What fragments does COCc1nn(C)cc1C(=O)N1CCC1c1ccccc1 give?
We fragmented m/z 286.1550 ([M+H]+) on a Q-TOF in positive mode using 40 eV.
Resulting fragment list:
#m/z (Th);relative abundance %
122.049;11
123.056;100
150.067;29
Ion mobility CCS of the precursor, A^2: 164.4
